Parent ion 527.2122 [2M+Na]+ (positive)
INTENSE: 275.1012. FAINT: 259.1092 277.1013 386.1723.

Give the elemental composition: C12H16N2O4
MS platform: Bruker timsTOF Pro 2
Collision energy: stepped 20/40/60 eV
Collision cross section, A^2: 220.7
